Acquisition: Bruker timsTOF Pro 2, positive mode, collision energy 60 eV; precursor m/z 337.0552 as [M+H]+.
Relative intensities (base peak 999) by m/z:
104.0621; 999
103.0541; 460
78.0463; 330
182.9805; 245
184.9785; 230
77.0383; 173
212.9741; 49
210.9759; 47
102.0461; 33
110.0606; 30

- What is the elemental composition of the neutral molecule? C15H17BrN2O2
- Can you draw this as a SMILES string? Cc1cc(C(=O)NCc2nc(C)c(C)o2)c(C)cc1Br
